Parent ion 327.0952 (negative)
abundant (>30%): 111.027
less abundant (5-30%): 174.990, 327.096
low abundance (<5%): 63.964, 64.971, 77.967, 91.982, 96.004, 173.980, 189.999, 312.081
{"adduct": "[M-H]-", "formula": "C13H20N4O2S2", "smiles": "Cc1cc(S(=O)(=O)NCc2nnc(C(C)C)n2C)sc1C", "instrument": "Bruker timsTOF Pro 2", "collision_energy": "40 eV", "ccs": "182.1"}
